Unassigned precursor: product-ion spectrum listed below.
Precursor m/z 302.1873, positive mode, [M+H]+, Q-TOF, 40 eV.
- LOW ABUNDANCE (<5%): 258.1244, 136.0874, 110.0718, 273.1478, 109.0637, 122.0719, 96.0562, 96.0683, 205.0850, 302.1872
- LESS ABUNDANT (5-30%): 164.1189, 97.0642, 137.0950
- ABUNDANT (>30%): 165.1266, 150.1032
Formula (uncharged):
C17H23N3O2
Which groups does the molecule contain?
benzene ring
Which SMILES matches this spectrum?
CCOc1ccccc1OCc1nnc2n1CC(C)(C)CC2
Compound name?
3-[(2-ethoxyphenoxy)methyl]-6,6-dimethyl-5H,6H,7H,8H-[1,2,4]triazolo[4,3-a]pyridine
